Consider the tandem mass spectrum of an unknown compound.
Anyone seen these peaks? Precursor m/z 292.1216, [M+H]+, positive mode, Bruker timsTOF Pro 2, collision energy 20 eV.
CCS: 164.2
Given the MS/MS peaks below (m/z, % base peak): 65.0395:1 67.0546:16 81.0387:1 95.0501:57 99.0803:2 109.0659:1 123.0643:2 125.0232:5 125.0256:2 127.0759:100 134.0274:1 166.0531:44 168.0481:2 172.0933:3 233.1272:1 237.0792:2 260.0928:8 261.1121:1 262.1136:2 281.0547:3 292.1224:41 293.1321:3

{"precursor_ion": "C12H22NO5S+", "formula": "C12H21NO5S", "smiles": "COC1CCC(C(=O)NC2CS(=O)(=O)CC2OC)C1", "name": "3-methoxy-N-(4-methoxy-1,1-dioxo-1lambda6-thiolan-3-yl)cyclopentane-1-carboxamide"}
